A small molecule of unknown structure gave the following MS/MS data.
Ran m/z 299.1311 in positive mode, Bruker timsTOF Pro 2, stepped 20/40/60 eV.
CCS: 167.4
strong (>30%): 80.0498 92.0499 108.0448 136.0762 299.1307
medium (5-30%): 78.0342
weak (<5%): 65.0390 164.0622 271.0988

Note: [M+H]+ assumed; M = 299.1311 - 1.0073 = 298.1238 Da.
formula_candidates=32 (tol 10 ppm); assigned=C16H15FN4O; error=+2.8 ppm; rdbe=11
Assigned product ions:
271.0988 C14H12FN4O+, loss of ethylene (C2H4)
164.0622 C8H7FN3+, loss of C8H9NO
136.0762 C8H10NO+, loss of C8H6FN3
108.0448 C6H6NO+, loss of C10H10FN3
92.0499 C6H6N+, loss of C10H10FN3O
80.0498 C5H6N+, loss of C11H10FN3O
78.0342 C5H4N+, loss of C11H12FN3O
Substructures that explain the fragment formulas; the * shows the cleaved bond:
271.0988 *Oc1ncccc1CNc1ncnc2c(F)cccc12
164.0622 *Nc1ncnc2c(F)cccc12
136.0762 *Cc1cccnc1OCC
92.0499 *Cc1cccnc1*
The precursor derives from N-[(2-ethoxypyridin-3-yl)methyl]-8-fluoroquinazolin-4-amine (C16H15FN4O), SMILES CCOc1ncccc1CNc1ncnc2c(F)cccc12.
